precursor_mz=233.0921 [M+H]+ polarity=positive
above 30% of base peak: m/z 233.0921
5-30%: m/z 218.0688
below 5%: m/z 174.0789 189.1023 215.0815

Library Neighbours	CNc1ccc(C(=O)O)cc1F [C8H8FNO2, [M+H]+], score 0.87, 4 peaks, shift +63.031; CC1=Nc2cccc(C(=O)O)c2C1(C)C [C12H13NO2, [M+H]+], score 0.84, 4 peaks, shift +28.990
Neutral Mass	232.0848
Candidate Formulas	C12H12N2O3 (+0.1 ppm), C10H14F2N2S (+1.1 ppm), C8H16F3O2P (+3.5 ppm), C7H13ClN6O (+3.8 ppm), C9H13FN2O4 (-4.8 ppm); 8 CHNOPSFCl formulas within 5 ppm
Formula	C12H12N2O3
Fragments	218.0688 C11H10N2O3+, 189.1023 C11H13N2O+
Neutral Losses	CH3 (a methyl radical) to 218.0688, CO2 (carbon dioxide) to 189.1023
Smiles	OC(=O)c1ccc(OC)c(-c2ccn(C)n2)c1
Instrument	Orbitrap ID-X
Collision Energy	NCE 20
